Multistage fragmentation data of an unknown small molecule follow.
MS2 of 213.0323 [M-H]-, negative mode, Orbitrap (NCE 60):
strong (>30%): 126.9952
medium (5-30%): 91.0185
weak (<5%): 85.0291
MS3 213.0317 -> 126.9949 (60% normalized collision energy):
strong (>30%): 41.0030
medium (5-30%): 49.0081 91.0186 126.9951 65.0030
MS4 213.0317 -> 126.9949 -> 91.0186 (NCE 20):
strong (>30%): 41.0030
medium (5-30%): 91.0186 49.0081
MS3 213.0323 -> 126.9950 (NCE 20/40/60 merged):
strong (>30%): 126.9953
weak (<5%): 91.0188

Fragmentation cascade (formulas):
C10H10ClO3- -(C4H6O2)-> C6H4ClO- -(ClH)-> C6H3O-
FORMULA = C10H11ClO3
SMILES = CC(C)(Oc1ccc(Cl)cc1)C(=O)O
NAME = clofibric acid
